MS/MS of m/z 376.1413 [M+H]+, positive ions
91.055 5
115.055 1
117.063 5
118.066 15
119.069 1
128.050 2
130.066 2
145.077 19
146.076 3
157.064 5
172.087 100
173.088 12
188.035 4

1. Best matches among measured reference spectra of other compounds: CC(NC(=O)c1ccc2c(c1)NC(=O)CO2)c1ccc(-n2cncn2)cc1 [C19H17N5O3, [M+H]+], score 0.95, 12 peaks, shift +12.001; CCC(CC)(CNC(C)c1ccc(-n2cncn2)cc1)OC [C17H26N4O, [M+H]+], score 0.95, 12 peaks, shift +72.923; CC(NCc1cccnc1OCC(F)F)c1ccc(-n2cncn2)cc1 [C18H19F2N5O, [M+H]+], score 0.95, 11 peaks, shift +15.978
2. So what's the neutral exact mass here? 375.1331
3. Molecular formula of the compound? C20H17N5O3
4. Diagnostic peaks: 91.055 = benzyl/tropylium
5. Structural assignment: CC(NC(=O)c1ccc2c(c1)C(=O)N(C)C2=O)c1ccc(-n2cncn2)cc1
6. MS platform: Bruker timsTOF Pro 2
7. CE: 40 eV
8. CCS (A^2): 200.8
